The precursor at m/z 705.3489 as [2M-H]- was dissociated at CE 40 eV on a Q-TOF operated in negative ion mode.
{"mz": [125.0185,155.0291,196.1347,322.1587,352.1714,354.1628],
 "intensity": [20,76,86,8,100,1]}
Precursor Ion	C34H53N6O6S2-
Fragments	322.1587 C16H24N3O2S-, 196.1347 C11H18NO2-, 155.0291 C6H7N2OS-, 125.0185 C5H5N2S-
Formula	C17H27N3O3S
Rdbe	6
Groups	alcohol; urea; thiazole
Smiles	CC1CC(C)(C)CC(CO)(NC(=O)Nc2nc3c(s2)COCC3)C1
